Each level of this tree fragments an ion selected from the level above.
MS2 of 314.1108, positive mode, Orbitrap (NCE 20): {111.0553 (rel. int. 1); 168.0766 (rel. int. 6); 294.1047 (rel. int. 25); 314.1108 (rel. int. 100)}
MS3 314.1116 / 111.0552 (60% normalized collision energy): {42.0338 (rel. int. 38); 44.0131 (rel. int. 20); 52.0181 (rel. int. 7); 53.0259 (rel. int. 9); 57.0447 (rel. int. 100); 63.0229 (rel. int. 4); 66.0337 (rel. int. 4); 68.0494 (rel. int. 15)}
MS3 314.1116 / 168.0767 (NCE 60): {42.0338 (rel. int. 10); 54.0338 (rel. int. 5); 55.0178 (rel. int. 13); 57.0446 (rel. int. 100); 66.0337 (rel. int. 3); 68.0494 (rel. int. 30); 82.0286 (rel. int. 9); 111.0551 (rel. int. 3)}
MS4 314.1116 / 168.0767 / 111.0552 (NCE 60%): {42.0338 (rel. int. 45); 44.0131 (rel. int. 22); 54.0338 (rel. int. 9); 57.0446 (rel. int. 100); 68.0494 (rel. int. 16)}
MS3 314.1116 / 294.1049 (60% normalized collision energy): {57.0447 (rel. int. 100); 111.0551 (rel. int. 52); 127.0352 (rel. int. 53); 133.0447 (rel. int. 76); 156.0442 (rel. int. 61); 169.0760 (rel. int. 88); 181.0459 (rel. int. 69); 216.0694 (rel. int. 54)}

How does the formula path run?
C14H15F3N3O2+, minus C9H8F3NO gives C5H7N2O+
C14H15F3N3O2+, minus C7H5F3 gives C7H10N3O2+, minus C2H3NO gives C5H7N2O+
C14H15F3N3O2+, minus FH gives C14H14F2N3O2+
Adduct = [M+H]+
Formula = C14H14F3N3O2
Smiles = Cn1c(NCc2cccc(C(F)(F)F)c2)cc(=O)n(C)c1=O
